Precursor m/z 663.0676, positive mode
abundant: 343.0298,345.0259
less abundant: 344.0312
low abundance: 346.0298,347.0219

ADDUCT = [2M+Na]+
FORMULA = C12H14ClFN2O3S
RDBE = 6
INSTRUMENT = Bruker timsTOF Pro 2
COLLISION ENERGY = 20/40/60 eV combined
CCS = 241.6
